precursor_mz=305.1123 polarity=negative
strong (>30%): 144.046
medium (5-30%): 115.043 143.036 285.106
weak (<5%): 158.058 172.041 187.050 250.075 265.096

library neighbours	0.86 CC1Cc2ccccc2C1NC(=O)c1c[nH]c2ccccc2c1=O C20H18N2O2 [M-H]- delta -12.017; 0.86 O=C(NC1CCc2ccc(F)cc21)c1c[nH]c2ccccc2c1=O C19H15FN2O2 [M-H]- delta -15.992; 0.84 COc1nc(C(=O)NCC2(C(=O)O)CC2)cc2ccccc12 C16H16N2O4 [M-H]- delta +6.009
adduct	[M-H]-
neutral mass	306.1180
candidate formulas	C11H19F5N2S (+2.2 ppm), C8H21ClF2N6S (-3.0 ppm), C16H16F2N2O2 (+5.2 ppm), C10H21F3N2O3S (-9.5 ppm); 40 CHNOPSFCl formulas within 10 ppm
formula	C16H16F2N2O2
fragments	285.106 C16H14FN2O2-; 250.075 C15H10N2O2-; 172.041 C10H6NO2-; 144.046 C9H6NO-; 115.043 C8H5N-
neutral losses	FH (hydrogen fluoride) to 285.106
smiles	O=C(c1cc2ccccc2c(=O)[nH]1)N1CC(F)(F)CCC1C
instrument	Bruker timsTOF Pro 2
collision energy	40 eV
ccs	246.0
